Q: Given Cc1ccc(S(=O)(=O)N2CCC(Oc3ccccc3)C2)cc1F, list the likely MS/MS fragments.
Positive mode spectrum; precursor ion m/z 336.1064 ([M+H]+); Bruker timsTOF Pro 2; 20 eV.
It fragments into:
strong (>30%): 242.065 173.007
medium (5-30%): 109.045 336.107
weak (<5%): 137.051 68.050
CCS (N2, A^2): 174.5
